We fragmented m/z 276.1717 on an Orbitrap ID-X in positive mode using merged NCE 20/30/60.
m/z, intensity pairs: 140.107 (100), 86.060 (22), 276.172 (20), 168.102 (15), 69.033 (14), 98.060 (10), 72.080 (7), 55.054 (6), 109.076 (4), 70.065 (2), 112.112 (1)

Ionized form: [M+H]+
So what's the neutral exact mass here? 275.1634
Report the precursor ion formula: C15H22N3O2+
Top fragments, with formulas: 168.102 C9H14NO2+; 140.107 C8H14NO+; 98.060 C5H8NO+; 86.060 C4H8NO+; 69.033 C4H5O+
Formula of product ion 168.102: C9H14NO2+
Neutral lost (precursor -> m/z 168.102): C6H8N2
Substructure-indicative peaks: 72.080 = valine immonium; 70.065 = pyrrolinium (proline/pyrrolidine immonium)
What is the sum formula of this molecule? C15H21N3O2
Degree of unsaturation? 7
What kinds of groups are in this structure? amide; lactam; pyridine
Predicted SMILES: Cc1ccncc1NC(=O)C(C(C)C)N1CCCC1=O
